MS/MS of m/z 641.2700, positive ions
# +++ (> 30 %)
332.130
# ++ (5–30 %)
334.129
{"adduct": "[2M+Na]+", "formula": "C16H23NO3S", "fragments": "332.130 C16H23NNaO3S+", "instrument": "Bruker timsTOF Pro 2", "collision_energy": "20 eV", "ccs": "242.1"}
